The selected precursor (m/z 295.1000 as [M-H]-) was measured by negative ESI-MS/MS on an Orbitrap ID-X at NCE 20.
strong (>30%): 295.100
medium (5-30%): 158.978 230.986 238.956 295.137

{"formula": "C16H13FN4O"}
